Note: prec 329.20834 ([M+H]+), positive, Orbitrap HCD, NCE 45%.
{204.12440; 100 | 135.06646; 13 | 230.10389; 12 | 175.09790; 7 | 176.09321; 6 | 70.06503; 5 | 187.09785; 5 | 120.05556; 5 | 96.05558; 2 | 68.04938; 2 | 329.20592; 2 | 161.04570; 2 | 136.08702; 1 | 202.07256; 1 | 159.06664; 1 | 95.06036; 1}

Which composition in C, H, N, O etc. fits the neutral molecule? C17H24N6O. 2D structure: CC1CCCC1NC(=O)N1CCC(Nc2ccc3nccn3n2)C1.
